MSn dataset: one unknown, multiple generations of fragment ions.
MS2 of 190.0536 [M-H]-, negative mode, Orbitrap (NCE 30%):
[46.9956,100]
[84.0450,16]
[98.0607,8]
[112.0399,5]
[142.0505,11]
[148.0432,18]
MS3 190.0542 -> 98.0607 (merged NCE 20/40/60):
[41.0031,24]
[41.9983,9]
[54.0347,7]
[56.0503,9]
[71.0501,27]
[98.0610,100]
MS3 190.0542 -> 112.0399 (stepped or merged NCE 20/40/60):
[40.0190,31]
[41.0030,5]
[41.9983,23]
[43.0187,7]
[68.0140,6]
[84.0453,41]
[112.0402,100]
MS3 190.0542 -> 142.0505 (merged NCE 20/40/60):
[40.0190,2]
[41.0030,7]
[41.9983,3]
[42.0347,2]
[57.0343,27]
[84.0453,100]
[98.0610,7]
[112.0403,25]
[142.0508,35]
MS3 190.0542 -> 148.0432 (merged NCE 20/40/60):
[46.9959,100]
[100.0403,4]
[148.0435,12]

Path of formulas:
C7H12NO3S- -(C2H4O2S)-> C5H8NO-
C7H12NO3S- -(C2H6OS)-> C5H6NO2-
C7H12NO3S- -(CH4S)-> C6H8NO3-
C7H12NO3S- -(C2H2O)-> C5H10NO2S-
Which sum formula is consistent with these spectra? C7H13NO3S
Classification: Organic acids and derivatives > Carboxylic acids and derivatives > Amino acids, peptides, and analogues
Top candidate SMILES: CSCCC(NC(C)=O)C(=O)O
Assigned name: N-Acetyl-L-methionine
